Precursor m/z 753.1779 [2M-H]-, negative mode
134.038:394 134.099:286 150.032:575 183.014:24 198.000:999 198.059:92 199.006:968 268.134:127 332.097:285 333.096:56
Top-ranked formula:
C18H19NO6S
SMILES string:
Cc1cc(C)cc(N(C)S(=O)(=O)c2cc3c(c(C(=O)O)c2)OCCO3)c1
Compound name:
7-[(3,5-dimethylphenyl)(methyl)sulfamoyl]-2,3-dihydro-1,4-benzodioxine-5-carboxylic acid
Instrument:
Bruker timsTOF Pro 2
CE:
60 eV
Collision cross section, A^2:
258.0
